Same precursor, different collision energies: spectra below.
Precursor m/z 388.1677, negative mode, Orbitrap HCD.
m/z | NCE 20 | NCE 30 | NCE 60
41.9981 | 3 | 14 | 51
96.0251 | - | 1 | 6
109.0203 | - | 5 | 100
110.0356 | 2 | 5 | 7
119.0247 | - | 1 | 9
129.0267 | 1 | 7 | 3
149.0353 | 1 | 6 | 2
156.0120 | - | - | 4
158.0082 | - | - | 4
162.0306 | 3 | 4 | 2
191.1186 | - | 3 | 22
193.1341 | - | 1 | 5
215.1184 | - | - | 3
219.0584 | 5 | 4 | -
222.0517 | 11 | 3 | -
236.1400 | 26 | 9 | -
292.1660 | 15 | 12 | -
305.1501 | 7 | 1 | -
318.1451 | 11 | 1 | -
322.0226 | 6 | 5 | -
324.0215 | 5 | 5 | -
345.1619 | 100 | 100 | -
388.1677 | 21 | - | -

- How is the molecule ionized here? [M-H]-
- Which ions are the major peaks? 345.1619 C16H23F2N2O4-; 318.1451 C16H20N3O4-; 292.1660 C15H22N3O3-; 236.1400 C12H18N3O2-; 222.0517 C9H8N3O4-; 41.9981 CNO-
- Determine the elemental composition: C17H25F2N3O5
- What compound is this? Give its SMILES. CCCC(CCC)C(=O)Nc1ccn(C2OC(CO)C(O)C2(F)F)c(=O)n1
